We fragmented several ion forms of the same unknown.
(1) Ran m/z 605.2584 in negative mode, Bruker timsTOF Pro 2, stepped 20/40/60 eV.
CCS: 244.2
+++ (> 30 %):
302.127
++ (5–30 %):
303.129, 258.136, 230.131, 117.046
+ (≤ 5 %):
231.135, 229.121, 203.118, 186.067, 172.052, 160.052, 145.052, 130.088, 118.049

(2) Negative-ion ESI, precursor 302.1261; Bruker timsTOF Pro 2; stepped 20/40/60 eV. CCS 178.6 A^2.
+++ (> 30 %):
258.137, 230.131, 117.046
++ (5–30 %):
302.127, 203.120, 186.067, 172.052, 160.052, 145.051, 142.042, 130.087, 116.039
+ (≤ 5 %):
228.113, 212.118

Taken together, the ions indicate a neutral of 303.1328 from 605.2584 as [2M-H]-, 303.1334 from 302.1261 as [M-H]-.
{"formula": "C14H17N5O3", "fragments": "from the [2M-H]- precursor, 302.127 C14H16N5O3-; 258.136 C13H16N5O-", "smiles": "c1cc(C(=O)NC(CC(C)C)C(=O)O)ccc1-n1cnnn1"}
